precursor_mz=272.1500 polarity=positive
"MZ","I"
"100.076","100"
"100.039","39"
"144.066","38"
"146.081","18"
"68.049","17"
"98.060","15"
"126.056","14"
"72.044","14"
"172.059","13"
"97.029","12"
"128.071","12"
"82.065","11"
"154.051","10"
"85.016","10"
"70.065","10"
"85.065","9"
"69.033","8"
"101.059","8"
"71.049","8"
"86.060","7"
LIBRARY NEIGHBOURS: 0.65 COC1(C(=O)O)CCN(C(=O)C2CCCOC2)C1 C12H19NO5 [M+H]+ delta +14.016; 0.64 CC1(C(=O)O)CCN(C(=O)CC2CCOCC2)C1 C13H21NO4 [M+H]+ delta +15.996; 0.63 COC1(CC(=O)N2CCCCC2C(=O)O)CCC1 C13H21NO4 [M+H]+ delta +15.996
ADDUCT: [M+H]+
NEUTRAL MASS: 271.1420
CANDIDATE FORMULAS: C13H21NO5 (+2.8 ppm), C11H18FN5O2 (-6.4 ppm), C7H22N5O4P (+6.6 ppm), C12H22N3O2P (-8.3 ppm); 13 CHNOPSFCl formulas within 10 ppm
FORMULA: C13H21NO5
PRECURSOR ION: C13H22NO5+
FRAGMENTS: 146.081 C6H12NO3+, 144.066 C6H10NO3+, 126.056 C6H8NO2+, 100.076 C5H10NO+, 100.039 C4H6NO2+, 98.060 C5H8NO+, 72.044 C3H6NO+, 68.049 C4H6N+
SMILES: COC1(CC(=O)N2CCC(OC)(C(=O)O)C2)CCC1
INSTRUMENT: Bruker timsTOF Pro 2
COLLISION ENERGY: 40 eV
CCS: 160.0
